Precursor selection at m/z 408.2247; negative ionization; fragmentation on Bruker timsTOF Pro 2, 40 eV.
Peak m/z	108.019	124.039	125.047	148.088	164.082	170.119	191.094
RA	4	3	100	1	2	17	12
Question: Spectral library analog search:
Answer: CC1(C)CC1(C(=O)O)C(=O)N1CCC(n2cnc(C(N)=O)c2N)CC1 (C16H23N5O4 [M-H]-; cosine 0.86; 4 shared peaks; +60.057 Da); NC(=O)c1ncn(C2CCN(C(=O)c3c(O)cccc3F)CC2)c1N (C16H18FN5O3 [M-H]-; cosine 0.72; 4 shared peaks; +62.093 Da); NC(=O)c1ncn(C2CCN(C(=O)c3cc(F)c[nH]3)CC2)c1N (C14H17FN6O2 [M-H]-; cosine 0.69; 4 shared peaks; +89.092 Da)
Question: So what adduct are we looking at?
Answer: [M+HCOO]-
Question: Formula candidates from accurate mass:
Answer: C18H29N5O3 (-1.5 ppm), C15H30FN5O4 (-4.6 ppm), C19H27F2N5 (+8.4 ppm), C21H33NO2S (+9.1 ppm); 19 CHNOPSFCl formulas within 10 ppm
Question: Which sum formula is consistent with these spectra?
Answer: C18H29N5O3
Question: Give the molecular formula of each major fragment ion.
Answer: 191.094 C9H11N4O-; 170.119 C9H16NO2-; 125.047 C4H5N4O-; 108.019 C4H2N3O-
Question: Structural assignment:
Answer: CCCC1CC(C(=O)N2CCC(n3cnc(C(N)=O)c3N)CC2)CCO1
